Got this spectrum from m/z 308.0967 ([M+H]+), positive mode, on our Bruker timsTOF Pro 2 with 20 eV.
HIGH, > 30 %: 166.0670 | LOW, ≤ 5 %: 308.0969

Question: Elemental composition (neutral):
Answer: C15H15ClFN3O
Question: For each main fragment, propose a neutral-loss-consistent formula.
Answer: 166.0670 C9H9FNO+
Question: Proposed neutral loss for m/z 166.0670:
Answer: C6H7ClN2
Question: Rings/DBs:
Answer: 9
Question: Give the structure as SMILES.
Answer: CN(C)c1ccc(C(=O)NCc2cc(Cl)ccn2)c(F)c1
Question: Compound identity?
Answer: N-[(4-chloropyridin-2-yl)methyl]-4-(dimethylamino)-2-fluorobenzamide
